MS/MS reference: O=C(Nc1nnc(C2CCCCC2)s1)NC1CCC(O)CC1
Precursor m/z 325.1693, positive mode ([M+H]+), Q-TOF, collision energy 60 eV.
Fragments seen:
184.091 -> 100 C8H14N3S+
102.013 -> 42 C2H4N3S+
75.003 -> 19
83.087 -> 17 C6H11+
81.071 -> 8 C6H9+
210.070 -> 8 C9H12N3OS+
142.069 -> 7
127.992 -> 7 C3H2N3OS+
79.056 -> 4 C6H7+
93.071 -> 3
108.083 -> 3
110.097 -> 3 C7H12N+
CCS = 187.3
